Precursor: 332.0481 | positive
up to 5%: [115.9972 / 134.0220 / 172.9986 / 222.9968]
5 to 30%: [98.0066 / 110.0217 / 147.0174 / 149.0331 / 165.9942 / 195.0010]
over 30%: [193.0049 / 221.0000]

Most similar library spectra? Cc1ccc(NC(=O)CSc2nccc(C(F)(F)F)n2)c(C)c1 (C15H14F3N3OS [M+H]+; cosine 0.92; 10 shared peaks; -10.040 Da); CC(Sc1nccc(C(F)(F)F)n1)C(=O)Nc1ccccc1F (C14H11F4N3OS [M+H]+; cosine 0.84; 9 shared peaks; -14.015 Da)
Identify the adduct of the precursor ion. [M+H]+
Formula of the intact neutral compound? C13H9F4N3OS
Which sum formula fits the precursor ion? C13H10F4N3OS+
Which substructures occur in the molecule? amide, thioether, benzene ring, pyrimidine, trifluoromethyl, aryl fluoride
Structure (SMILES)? O=C(CSc1nccc(C(F)(F)F)n1)Nc1cccc(F)c1
Instrument: Bruker timsTOF Pro 2
Energy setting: 20/40/60 eV combined
Collision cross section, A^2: 168.9
